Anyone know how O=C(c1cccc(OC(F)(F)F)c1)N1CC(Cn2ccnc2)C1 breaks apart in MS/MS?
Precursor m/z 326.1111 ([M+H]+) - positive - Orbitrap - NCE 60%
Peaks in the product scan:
189.016: 1000 (C8H4F3O2+)
123.035: 267
179.031: 168
109.076: 151 (C6H9N2+)
69.044: 146 (C3H5N2+)
113.039: 145
81.044: 91 (C4H5N2+)
121.076: 83 (C7H9N2+)
106.052: 46 (C6H6N2+)
119.060: 34 (C7H7N2+)
139.086: 23
95.029: 22
